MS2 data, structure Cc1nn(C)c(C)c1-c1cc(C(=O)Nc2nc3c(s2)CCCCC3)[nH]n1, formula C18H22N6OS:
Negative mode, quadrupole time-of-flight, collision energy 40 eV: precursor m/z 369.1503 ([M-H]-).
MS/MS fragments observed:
369.152 60
342.139 7
324.129 21
308.152 41
299.133 2
265.146 4
243.101 14
218.104 5
200.094 7
191.065 26
175.099 100
167.065 84
160.076 11
140.054 12
134.072 3
